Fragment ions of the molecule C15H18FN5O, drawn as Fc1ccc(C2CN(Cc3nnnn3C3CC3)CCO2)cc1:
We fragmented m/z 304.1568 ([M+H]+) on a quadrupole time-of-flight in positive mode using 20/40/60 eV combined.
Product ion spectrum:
194.0985 999 C11H13FNO+
109.0458 171 C7H6F+
164.0879 168 C10H11FN+
135.0551 94
123.0617 67 C8H8F+
136.0570 61 C8H7FN+
103.0553 61
148.0570 38 C9H7FN+
147.0608 26 C10H8F+
276.1513 24
149.0639 23 C9H8FN+
146.0533 22 C10H7F+
Ion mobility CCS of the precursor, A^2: 175.9
